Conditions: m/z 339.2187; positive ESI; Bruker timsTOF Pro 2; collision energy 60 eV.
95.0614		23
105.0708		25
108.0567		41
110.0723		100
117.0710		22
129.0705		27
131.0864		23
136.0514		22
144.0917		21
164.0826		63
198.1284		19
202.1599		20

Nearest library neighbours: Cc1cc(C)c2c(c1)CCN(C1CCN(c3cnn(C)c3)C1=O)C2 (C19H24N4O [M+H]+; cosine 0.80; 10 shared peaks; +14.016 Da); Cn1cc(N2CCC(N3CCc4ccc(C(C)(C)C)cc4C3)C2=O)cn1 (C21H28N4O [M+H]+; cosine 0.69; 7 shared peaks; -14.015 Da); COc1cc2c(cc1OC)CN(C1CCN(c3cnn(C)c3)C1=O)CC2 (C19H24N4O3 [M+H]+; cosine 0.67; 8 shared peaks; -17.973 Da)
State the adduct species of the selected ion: [M+H]+
Chemical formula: C20H26N4O
What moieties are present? lactam, tertiary amine, benzene ring, pyrazole
Structure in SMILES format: CC(C)c1cccc2c1CCN(C1CCN(c3cnn(C)c3)C1=O)C2
